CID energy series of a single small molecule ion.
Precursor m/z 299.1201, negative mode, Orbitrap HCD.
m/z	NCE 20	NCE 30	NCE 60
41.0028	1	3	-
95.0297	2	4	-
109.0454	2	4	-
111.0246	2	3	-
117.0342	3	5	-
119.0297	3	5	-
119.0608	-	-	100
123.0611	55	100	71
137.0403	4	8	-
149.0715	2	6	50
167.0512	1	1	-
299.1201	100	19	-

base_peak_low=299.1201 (C17H16FN2O2-); base_peak_high=119.0608 (C7H7N2-)
1. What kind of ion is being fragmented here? [M-H]-
2. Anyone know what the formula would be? C17H17FN2O2
3. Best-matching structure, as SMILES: CC(C(=O)Nc1cnc2c(c1)COCC2)c1cccc(F)c1
